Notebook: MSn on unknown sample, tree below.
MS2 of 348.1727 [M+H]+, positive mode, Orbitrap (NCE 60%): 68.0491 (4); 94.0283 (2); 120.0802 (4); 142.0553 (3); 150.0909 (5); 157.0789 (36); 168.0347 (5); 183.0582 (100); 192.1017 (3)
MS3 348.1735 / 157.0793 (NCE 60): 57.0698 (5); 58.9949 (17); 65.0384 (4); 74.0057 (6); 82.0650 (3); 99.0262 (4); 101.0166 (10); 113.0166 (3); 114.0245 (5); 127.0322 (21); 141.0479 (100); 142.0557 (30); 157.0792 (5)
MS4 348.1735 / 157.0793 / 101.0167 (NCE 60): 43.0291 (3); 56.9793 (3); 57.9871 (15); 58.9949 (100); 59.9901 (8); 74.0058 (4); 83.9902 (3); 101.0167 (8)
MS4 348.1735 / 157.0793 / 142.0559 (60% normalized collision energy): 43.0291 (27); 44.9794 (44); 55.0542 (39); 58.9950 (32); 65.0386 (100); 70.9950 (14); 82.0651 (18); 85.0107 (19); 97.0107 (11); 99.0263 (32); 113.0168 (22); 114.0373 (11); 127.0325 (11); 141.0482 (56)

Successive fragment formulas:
C18H26N3O2S+, minus C11H13NO2 gives C7H13N2S+, minus C4H8 gives C3H5N2S+
C18H26N3O2S+, minus C11H13NO2 gives C7H13N2S+, minus CH3 gives C6H10N2S+
{"formula": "C18H25N3O2S", "smiles": "CC(C)(C)c1csc(NC(=O)CC2(n3cccc3)CCOCC2)n1"}
